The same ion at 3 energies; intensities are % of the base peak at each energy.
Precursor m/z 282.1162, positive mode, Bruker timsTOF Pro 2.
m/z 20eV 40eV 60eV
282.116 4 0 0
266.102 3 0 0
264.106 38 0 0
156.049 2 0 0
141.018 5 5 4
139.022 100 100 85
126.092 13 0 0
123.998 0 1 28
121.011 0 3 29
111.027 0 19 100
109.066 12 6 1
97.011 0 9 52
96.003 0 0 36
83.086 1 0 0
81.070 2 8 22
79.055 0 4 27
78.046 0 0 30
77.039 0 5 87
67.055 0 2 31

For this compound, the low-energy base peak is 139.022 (C7H7OS+) and the high-energy base peak is 111.027 (C6H7S+).
ADDUCT: [M+H]+
FRAGMENTS: 264.106 C14H18NO2S+, 139.022 C7H7OS+, 126.092 C7H12NO+, 123.998 C6H4OS+, 121.011 C7H5S+, 111.027 C6H7S+, 109.066 C7H9O+, 97.011 C5H5S+
FORMULA: C14H19NO3S
SMILES: c1(CC)ccsc1C(=O)NC1CCCCC1C(=O)O
